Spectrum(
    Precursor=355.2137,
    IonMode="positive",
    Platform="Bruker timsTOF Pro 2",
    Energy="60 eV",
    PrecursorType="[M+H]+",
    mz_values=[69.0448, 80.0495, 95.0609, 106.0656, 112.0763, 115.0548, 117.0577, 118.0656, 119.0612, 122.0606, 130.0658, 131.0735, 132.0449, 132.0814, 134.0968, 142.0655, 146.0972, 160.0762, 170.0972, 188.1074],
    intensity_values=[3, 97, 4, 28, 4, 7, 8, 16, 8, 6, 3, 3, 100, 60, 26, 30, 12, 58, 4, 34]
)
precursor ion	C20H27N4O2+
fragments	188.1074 C12H14NO+, 160.0762 C10H10NO+, 142.0655 C10H8N+, 134.0968 C9H12N+, 132.0814 C9H10N+, 132.0449 C8H6NO+, 106.0656 C7H8N+, 80.0495 C5H6N+
formula	C20H26N4O2
rdbe	10
smiles	COC1CC(c2ncc[nH]2)N(CCC(=O)N2CCCc3ccccc32)C1
